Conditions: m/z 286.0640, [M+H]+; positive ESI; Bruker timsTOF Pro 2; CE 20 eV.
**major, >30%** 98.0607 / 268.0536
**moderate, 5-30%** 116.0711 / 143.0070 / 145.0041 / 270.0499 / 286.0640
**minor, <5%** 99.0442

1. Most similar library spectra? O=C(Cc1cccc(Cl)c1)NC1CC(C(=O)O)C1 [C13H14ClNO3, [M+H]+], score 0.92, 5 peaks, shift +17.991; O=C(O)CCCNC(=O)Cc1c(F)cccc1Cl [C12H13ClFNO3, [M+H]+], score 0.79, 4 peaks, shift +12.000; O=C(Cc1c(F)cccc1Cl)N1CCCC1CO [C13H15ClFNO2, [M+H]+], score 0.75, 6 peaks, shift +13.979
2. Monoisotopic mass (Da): 285.0568
3. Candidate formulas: C13H13ClFNO3 (-0.3 ppm), C22H7N (-3.9 ppm), C8H9FN7O2P (+9.8 ppm); 40 CHNOPSFCl formulas within 10 ppm
4. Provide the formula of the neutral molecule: C13H13ClFNO3
5. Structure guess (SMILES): O=C(Cc1ccc(F)cc1Cl)NC1CC(C(=O)O)C1
